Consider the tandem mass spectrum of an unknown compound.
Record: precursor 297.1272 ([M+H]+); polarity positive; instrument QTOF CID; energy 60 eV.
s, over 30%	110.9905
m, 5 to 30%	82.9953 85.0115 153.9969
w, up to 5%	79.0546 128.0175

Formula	C14H20N2O3S
Name	N2-[1-(oxan-4-yl)propyl]thiophene-2,5-dicarboxamide
Smiles	CCC(NC(=O)c1ccc(C(N)=O)s1)C1CCOCC1
